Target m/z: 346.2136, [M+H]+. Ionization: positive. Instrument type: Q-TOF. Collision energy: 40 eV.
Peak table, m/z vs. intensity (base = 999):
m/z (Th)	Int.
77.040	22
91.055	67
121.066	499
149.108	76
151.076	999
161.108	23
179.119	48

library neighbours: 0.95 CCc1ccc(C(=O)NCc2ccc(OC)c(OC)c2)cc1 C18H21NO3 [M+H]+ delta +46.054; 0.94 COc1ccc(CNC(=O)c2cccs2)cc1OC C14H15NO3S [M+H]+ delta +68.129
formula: C19H27N3O3
precursor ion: C19H28N3O3+
fragments: 179.119 C10H15N2O+; 151.076 C9H11O2+; 149.108 C9H13N2+; 121.066 C8H9O+; 91.055 C7H7+
smiles: COc1ccc(CNC(c2nccn2C)C2CCOCC2)c(OC)c1
